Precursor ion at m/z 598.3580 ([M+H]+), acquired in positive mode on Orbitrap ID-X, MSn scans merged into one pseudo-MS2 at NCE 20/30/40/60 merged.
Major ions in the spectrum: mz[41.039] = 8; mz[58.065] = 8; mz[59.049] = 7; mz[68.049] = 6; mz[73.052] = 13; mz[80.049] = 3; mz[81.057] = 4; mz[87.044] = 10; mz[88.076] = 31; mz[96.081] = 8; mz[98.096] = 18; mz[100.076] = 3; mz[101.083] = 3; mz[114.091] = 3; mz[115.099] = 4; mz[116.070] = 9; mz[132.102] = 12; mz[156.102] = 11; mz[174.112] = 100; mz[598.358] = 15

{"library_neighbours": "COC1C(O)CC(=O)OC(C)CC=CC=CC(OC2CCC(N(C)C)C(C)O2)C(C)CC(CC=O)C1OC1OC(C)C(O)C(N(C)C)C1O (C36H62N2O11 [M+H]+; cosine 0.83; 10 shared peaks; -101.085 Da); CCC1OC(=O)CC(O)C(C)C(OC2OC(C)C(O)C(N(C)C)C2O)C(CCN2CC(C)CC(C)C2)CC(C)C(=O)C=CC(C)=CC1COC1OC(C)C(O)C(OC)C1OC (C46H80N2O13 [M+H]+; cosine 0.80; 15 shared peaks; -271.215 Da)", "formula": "C31H51NO10", "fragments": "174.112 C8H16NO3+; 156.102 C8H14NO2+; 132.102 C6H14NO2+; 116.070 C5H10NO2+; 98.096 C6H12N+; 88.076 C4H10NO+; 87.044 C4H7O2+; 73.052 C3H7NO+", "smiles": "CCC1OC(=O)CC(O)C(C)C(OC2OC(C)C(O)C(N(C)C)C2O)C(CC=O)CC(C)C(=O)C=CC(C)=CC1CO", "name": "Mycaminosyltylonolide"}
